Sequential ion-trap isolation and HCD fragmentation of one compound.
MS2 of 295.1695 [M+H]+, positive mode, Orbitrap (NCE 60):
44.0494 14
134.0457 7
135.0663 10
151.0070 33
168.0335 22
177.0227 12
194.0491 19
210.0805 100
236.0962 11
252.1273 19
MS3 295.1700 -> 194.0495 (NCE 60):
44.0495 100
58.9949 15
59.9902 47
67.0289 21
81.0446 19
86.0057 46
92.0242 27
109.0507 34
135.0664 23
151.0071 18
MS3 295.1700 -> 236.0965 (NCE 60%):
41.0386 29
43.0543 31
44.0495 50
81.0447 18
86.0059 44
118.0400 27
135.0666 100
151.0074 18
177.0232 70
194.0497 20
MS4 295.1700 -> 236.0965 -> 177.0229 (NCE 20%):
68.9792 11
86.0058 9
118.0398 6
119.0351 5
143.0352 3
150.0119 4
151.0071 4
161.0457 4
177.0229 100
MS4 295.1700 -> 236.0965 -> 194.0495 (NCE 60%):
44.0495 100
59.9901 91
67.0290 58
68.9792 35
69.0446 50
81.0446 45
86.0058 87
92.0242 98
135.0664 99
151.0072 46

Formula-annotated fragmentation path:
C13H23N6S+ -(C6H15N)-> C7H8N5S+
C13H23N6S+ -(C3H9N)-> C10H14N5S+ -(C3H9N)-> C7H5N4S+
C13H23N6S+ -(C3H9N)-> C10H14N5S+ -(C3H6)-> C7H8N5S+
Molecular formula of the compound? C13H22N6S. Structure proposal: CCCNc1nc(SCCC)nc2c1cnn2CCN.
